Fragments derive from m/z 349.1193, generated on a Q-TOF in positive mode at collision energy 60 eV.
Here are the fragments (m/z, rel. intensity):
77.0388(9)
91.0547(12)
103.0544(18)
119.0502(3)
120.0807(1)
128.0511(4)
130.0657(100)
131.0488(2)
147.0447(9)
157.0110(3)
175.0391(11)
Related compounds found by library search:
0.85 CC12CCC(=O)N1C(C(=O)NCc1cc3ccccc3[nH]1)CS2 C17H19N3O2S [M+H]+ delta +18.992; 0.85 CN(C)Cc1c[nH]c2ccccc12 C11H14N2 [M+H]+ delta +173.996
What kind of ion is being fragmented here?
[M+H]+
neutral_monoisotopic_mass:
348.1110
Give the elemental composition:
C20H16N2O4
Diagnostic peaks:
130.0657 = indolylmethyl (quinolinium); 77.0388 = phenyl
Which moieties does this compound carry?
carboxylic acid, amide, benzene ring, indole, furan
Give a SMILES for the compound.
O=C(Cc1c[nH]c2ccccc12)NCc1c(C(=O)O)oc2ccccc12
